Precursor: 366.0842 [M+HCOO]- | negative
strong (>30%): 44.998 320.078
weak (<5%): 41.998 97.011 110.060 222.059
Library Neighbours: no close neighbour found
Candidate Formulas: C8H12F5N5O3 (-0.1 ppm), C16H19NO2S2 (+0.9 ppm), C10H12N9O2P (+2.6 ppm), C13H17F2NO4S (+4.2 ppm); 33 CHNOPSFCl formulas within 5 ppm
Formula: C16H19NO2S2
Precursor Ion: C17H20NO4S2-
Smiles: Cc1csc(C(=O)NC(c2cccs2)C2CCOCC2)c1
Instrument: Orbitrap ID-X
Collision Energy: 20% (normalized)
